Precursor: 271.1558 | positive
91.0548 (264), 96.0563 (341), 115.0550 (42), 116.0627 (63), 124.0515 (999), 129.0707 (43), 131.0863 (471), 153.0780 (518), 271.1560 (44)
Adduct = [M+H]+
Formula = C15H18N4O
Smiles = Cc1n[nH]c(CC(=O)N2CC(C)C2c2ccccc2)n1
Name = 2-(3-methyl-1H-1,2,4-triazol-5-yl)-1-(3-methyl-2-phenylazetidin-1-yl)ethan-1-one
Instrument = Bruker timsTOF Pro 2
Collision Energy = stepped 20/40/60 eV
Ccs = 166.5
